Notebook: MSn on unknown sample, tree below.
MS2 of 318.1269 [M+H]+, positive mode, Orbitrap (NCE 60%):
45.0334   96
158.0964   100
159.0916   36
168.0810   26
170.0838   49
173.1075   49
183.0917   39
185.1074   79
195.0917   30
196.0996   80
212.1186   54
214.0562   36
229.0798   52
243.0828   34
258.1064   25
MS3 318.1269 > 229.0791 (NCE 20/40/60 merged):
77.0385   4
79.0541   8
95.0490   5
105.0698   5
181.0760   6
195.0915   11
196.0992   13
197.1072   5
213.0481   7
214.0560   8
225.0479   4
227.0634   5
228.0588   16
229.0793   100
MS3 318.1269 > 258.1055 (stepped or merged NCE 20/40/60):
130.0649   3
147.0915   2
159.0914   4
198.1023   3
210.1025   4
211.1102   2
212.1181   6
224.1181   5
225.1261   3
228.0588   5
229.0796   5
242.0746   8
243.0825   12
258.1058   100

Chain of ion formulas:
C16H20N3O2S+ -(C3H7NO2)-> C13H13N2S+
C16H20N3O2S+ -(C2H4O2)-> C14H16N3S+
Chemical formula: C16H19N3O2S. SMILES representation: COCC(=O)Nc1c2c(nn1-c1ccc(C)cc1C)CSC2.
